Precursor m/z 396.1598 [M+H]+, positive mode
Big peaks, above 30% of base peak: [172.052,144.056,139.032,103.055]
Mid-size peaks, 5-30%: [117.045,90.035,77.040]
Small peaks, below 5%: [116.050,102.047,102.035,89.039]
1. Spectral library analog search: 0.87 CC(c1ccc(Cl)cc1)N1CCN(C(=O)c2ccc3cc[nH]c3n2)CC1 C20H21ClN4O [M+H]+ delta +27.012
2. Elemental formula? C21H22ClN5O
3. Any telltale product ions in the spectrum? 77.040 = phenyl
4. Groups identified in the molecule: amide, tertiary amine, benzene ring, piperazine, aryl chloride
5. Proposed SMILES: c1(C(C)N2CCN(C(=O)c3ccc(-c4ncn[nH]4)cc3)CC2)ccccc1Cl
6. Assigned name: 1-[1-(2-chlorophenyl)ethyl]-4-[4-(1H-1,2,4-triazol-5-yl)benzoyl]piperazine
7. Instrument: Bruker timsTOF Pro 2
8. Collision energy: 60 eV
9. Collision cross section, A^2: 201.1
